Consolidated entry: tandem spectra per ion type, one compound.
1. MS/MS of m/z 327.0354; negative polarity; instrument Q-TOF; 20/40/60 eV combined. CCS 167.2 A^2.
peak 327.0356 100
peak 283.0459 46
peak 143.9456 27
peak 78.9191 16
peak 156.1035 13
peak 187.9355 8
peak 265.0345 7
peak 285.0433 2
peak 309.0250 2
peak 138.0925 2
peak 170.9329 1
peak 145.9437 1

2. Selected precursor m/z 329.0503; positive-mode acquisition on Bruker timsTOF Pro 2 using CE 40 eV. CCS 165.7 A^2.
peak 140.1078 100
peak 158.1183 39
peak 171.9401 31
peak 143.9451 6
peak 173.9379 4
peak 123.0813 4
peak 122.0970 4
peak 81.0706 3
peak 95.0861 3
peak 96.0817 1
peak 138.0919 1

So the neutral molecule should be 328.0427 from 327.0354 as [M-H]-; 328.0430 from 329.0503 as [M+H]+.
Neutral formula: C13H17BrN2O3. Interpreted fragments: from the [M+H]+ precursor, 171.9401 C5H3BrNO+; 158.1183 C8H16NO2+; 143.9451 C4H3BrN+; 140.1078 C8H14NO+; 123.0813 C8H11O+. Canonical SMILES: O=C(O)CCC1CCCCN1C(=O)c1cc(Br)c[nH]1.
